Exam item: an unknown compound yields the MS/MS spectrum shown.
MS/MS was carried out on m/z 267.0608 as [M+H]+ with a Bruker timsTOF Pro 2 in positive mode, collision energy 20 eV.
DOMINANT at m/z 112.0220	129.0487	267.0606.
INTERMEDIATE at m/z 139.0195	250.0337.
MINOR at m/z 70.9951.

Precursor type [M+H]+; M(neutral) = 267.0608 - 1.0073 = 266.0535 Da.
Formula: C12H11FN2O2S, +3.7 ppm, RDBE 8 (one of 38 candidates at 10 ppm).
Peak-by-peak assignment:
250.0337 C12H9FNO2S+, loss of ammonia (H3N)
139.0195 C7H4FO2+, loss of C5H8N2S
129.0487 C5H9N2S+, loss of C7H3FO2
112.0220 C5H6NS+, loss of C7H6FNO2
Candidate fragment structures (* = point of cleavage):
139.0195 *C(=O)c1c(O)cccc1F
129.0487 *NCc1csc(C)n1
112.0220 *Cc1csc(C)n1
Formula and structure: C12H11FN2O2S; Cc1nc(CNC(=O)c2c(O)cccc2F)cs1
